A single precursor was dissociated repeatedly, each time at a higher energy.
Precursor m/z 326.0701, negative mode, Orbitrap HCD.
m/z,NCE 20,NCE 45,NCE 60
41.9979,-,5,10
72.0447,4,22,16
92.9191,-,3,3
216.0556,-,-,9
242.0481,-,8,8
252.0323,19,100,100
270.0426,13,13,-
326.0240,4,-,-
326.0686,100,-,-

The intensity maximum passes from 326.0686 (C17H13ClN3O2-) at low energy to 252.0323 (C14H7ClN3-) at high energy.
1. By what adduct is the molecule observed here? [M-H]-
2. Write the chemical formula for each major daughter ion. 252.0323 C14H7ClN3-
3. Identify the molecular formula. C17H14ClN3O2
4. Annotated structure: CCC(=O)Nc1ccccc1-c1nc2cc(Cl)ccc2[nH]c1=O
